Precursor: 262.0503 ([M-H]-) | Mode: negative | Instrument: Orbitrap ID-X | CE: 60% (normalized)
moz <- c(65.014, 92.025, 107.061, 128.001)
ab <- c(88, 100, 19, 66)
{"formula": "C11H10ClN5O", "rdbe": "9", "smiles": "Cc1ccc(NC(=O)Nc2cncc(Cl)n2)cn1"}
